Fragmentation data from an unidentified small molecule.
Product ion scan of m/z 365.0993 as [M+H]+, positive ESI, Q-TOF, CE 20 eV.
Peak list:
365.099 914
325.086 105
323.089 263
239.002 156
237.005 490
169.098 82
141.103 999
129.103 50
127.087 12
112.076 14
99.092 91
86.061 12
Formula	C14H16ClF3N4O2
Smiles	CC(=O)N1CCN(CC(=O)Nc2ncc(C(F)(F)F)cc2Cl)CC1
